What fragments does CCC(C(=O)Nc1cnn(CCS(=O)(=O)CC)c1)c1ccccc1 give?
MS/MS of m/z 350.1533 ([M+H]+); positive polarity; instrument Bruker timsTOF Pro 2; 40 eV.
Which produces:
74.990 35
83.048 63
84.056 77
91.054 999
93.001 285
117.070 42
118.078 44
119.086 459
121.032 303
146.073 275
201.090 38
201.115 38
204.081 69
230.129 261
256.145 78
350.153 62
Collision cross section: 191.7
